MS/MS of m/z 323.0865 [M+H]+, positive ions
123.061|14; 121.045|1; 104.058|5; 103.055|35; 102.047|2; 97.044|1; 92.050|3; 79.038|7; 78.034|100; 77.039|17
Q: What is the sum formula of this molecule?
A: C15H15FN2O3S
Q: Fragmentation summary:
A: 123.061 C8H8F+; 78.034 C5H4N+; 77.039 C6H5+
Q: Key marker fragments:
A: 77.039 = phenyl
Q: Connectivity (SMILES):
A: O=C(CS(=O)(=O)c1ccccn1)NCCc1ccc(F)cc1
Q: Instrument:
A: Bruker timsTOF Pro 2
Q: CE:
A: 60 eV
Q: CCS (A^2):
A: 169.9
